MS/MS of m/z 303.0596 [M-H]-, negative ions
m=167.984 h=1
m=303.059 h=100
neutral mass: 304.0670
formula: C18H12N2OS
instrument: Orbitrap ID-X
collision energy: NCE 20%
